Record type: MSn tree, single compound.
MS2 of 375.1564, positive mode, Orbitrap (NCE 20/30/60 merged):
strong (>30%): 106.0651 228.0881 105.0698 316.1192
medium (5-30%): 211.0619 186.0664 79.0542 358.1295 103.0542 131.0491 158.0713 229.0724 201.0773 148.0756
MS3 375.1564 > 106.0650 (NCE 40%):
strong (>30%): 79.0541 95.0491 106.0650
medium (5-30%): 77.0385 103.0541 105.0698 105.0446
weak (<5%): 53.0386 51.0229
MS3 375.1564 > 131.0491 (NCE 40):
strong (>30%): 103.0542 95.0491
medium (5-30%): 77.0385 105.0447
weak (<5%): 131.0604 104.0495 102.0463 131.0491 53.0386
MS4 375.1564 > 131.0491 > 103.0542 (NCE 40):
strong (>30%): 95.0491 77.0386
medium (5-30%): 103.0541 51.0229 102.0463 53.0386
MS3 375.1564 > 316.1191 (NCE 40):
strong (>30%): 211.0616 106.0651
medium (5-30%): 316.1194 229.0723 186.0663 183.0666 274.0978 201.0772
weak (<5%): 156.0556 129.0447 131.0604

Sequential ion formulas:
C20H19N6O2+ -(C13H11N5O2)-> C7H8N+
C20H19N6O2+ -(C11H12N6O)-> C9H7O+ -(CO)-> C8H7+
C20H19N6O2+ -(C2H5NO)-> C18H14N5O+
Adduct	[M+H]+
Formula	C20H18N6O2
Smiles	NC(=O)CC(Nc1nc2c(cnn2-c2ccccc2)c(=O)[nH]1)c1ccccc1
